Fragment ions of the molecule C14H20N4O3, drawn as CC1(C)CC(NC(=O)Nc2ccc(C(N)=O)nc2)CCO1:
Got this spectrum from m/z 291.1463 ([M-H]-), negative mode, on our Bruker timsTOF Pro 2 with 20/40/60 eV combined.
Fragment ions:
93.0467;17
136.0517;100
291.1469;7
